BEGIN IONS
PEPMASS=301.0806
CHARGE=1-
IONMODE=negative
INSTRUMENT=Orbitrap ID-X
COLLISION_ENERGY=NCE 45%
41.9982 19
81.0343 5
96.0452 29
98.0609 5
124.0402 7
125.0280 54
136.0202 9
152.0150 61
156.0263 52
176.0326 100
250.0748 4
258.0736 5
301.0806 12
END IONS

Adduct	[M-H]-
Neutral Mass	302.0878
Candidate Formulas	C13H13F3N2O3 (+0.2 ppm), C19H14N2S (+0.4 ppm), C18H16ClFO (+1.7 ppm), C10H14F4N2O4 (-3.6 ppm), C9H20FN2O4PS (+4.4 ppm); 27 CHNOPSFCl formulas within 5 ppm
Formula	C13H13F3N2O3
Smiles	O=C1CCCC(C(=O)Nc2ccc(OC(F)F)c(F)c2)N1
